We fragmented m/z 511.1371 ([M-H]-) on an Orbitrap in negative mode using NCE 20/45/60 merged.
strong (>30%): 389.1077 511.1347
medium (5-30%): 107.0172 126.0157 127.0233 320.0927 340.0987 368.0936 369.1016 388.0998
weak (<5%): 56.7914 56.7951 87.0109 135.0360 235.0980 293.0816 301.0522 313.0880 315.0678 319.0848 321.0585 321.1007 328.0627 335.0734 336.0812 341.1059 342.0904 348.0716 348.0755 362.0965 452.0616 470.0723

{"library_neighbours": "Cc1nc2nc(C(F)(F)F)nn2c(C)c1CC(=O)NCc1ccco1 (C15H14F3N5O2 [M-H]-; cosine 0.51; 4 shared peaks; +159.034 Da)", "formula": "C24H22F2N6O3S", "smiles": "CCN(C)S(=O)(=O)Nc1ccc(F)c(C(=O)c2c[nH]c3ncc(-c4cnc(C5CC5)nc4)cc23)c1F"}
